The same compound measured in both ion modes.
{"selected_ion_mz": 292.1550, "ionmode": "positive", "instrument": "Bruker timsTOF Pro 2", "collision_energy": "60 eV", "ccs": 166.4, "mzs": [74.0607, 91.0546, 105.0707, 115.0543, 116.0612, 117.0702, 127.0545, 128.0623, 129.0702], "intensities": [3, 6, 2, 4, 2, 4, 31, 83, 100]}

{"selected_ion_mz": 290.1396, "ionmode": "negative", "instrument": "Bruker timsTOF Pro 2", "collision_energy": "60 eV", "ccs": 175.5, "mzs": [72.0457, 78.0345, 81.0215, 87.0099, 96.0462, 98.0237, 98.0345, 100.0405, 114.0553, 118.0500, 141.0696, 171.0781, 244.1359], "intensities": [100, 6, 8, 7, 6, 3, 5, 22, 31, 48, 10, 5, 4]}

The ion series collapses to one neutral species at 291.1477 from 292.1550 as [M+H]+; 291.1469 from 290.1396 as [M-H]-.
FORMULA	C16H21NO4
FRAGMENTS	from the [M+H]+ precursor, 129.0702 C10H9+, 128.0623 C10H8+, 127.0545 C10H7+, 117.0702 C9H9+, 91.0546 C7H7+
SMILES	CC(O)(CNC(=O)CC1CCc2ccccc2C1)C(=O)O
